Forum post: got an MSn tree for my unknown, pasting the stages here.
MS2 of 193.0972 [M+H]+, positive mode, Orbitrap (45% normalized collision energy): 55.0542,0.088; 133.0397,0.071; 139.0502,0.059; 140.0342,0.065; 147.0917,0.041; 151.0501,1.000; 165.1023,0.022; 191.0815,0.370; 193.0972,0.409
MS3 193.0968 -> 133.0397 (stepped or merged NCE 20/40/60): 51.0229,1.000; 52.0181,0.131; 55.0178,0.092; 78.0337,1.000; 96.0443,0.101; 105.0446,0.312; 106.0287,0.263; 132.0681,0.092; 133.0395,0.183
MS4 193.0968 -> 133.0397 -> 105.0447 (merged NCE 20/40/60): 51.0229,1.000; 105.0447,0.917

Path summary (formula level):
C10H13N2O2+ -(C3H8O)-> C7H5N2O+ -(CO)-> C6H5N2+
Question: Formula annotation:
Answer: C10H12N2O2
Question: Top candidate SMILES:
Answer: C1CCCN1c1ccc(C(=O)O)cn1
